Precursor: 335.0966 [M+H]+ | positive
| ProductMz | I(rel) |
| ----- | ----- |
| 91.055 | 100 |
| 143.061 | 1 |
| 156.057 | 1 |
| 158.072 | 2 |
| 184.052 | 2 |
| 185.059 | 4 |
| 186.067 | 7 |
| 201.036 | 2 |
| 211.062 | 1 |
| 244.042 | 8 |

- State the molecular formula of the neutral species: C18H14N4OS
- Determine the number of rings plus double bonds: 14
- Functional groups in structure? thioether, benzene ring, pyrazole, pyrimidine
- Suggested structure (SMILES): O=c1[nH]c(SCc2ccccc2)nc2c1cnn2-c1ccccc1
- Best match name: 6-(benzylsulfanyl)-1-phenyl-1H,4H,5H-pyrazolo[3,4-d]pyrimidin-4-one
- Instrument: Bruker timsTOF Pro 2
- Energy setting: 40 eV
- CCS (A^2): 178.5
